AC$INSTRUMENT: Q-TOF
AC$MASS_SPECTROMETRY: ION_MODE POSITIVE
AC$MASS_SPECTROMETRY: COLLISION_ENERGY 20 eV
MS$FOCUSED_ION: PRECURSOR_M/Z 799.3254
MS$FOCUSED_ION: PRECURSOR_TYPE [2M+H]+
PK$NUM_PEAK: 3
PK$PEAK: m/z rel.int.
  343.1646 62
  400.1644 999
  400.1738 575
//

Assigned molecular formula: C21H22FN3O4. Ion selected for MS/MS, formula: C42H45F2N6O8+. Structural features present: amide; urea; benzene ring; aryl fluoride. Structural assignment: C1CC(NC(=O)CNC(=O)N2CCOc3cc(F)ccc3C2)c2ccccc2O1.
